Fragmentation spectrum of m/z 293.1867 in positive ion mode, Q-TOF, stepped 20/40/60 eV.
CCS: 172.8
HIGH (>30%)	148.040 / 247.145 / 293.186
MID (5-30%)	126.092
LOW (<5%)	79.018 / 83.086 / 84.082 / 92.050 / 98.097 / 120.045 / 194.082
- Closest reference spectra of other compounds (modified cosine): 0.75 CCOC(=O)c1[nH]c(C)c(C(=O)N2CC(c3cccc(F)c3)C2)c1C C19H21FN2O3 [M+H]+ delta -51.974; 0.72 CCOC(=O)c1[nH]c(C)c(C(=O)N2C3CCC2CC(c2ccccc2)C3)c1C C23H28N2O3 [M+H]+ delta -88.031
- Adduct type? [M+H]+
- Elemental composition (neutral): C16H24N2O3
- Can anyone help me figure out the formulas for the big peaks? 247.145 C14H19N2O2+, 148.040 C8H6NO2+, 126.092 C7H12NO+
- So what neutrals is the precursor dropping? C2H6O (ethanol) to 247.145
- Which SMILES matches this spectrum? CCOC(=O)c1[nH]c(C)c(C(=O)N2CCCC(C)C2)c1C
